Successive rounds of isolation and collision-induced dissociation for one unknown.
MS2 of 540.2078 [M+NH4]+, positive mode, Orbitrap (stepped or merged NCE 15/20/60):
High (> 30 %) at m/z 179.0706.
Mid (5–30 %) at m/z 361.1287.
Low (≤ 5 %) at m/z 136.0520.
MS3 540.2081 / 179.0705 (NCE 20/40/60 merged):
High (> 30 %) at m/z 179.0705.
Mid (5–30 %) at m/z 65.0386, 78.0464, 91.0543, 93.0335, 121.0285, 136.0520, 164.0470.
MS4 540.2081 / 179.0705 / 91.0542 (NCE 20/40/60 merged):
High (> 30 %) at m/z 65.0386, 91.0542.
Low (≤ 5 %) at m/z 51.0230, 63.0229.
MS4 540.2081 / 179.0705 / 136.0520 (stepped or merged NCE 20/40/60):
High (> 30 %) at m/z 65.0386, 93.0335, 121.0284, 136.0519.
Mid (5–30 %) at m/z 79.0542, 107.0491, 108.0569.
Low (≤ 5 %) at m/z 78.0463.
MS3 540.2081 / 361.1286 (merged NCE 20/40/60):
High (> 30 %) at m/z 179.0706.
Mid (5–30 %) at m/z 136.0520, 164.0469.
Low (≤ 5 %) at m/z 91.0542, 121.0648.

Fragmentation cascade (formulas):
C25H34NO12+, minus C15H23NO9 gives C10H11O3+, minus C3H4O3 gives C7H7+
C25H34NO12+, minus C15H23NO9 gives C10H11O3+, minus C2H3O gives C8H8O2+
C25H34NO12+, minus C6H13NO5 gives C19H21O7+
1. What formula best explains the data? C25H30O12
2. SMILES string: COC(=O)c1c(C)cc(OC(=O)c2c(C)cc(OC)cc2OC)cc1OC1OC(CO)C(O)C(O)C1O
